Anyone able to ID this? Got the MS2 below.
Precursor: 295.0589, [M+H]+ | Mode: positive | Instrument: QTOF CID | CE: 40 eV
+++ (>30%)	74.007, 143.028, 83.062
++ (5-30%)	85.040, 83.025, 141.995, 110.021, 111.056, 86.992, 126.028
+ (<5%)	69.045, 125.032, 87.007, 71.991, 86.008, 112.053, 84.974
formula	C8H9F3N6OS
smiles	Cc1noc(C(C)Sc2nnnn2CC(F)(F)F)n1
